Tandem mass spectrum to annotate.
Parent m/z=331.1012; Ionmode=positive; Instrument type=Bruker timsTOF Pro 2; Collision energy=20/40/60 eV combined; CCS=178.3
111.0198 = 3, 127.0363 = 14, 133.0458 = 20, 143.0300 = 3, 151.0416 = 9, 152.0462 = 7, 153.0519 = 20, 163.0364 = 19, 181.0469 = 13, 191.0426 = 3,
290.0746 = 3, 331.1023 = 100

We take [M+H]+, so the intact neutral weighs 331.1012 - 1.0073 = 330.0939 Da.
Of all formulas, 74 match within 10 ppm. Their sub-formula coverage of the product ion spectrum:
C13H13F3N4O3 -0.2 ppm, 100%
C11H10N10O3 +0.6 ppm, 100%
C9H12F2N10S +1.2 ppm, 95%
C14H17F2N2O3P -1.7 ppm, 100%
C16H12F2N4O2 +3.3 ppm, 100%
While C16H12F2N4O2 and C11H10N10O3 explain an equal share of the peaks, the assignment goes to C16H12F2N4O2 (+3.3 ppm, RDBE 12).
Which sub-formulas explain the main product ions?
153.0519 C9H7F2+, loss of C7H6N4O2
127.0363 C7H5F2+, loss of C9H8N4O2
Which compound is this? rac-4-{5-[(1R,2R)-2-(2,4-difluorophenyl)cyclopropyl]-1,2,4-oxadiazol-3-yl}-6-methoxypyrimidine, C16H12F2N4O2, SMILES COc1cc(-c2noc(C3CC3c3ccc(F)cc3F)n2)ncn1.
